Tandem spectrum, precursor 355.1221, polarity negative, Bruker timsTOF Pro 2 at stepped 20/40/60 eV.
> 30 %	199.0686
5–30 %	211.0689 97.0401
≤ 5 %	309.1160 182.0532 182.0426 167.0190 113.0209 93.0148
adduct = [M+HCOO]-
formula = C14H16F2N4O2
rdbe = 8
name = 1-[1-(3,4-difluorophenyl)ethyl]-3-[2-(3-methyl-1,2,4-oxadiazol-5-yl)ethyl]urea
smiles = Fc1ccc(C(C)NC(=O)NCCc2nc(C)no2)cc1F
